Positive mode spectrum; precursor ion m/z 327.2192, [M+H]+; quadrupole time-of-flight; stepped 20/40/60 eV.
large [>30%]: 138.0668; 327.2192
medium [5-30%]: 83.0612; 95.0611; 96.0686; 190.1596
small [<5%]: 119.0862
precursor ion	C19H27N4O+
formula	C19H26N4O
rdbe	9
smiles	CCc1ccc(C2CCCN(C(=O)NCc3cncn3C)C2)cc1
name	3-(4-ethylphenyl)-N-[(1-methyl-1H-imidazol-5-yl)methyl]piperidine-1-carboxamide
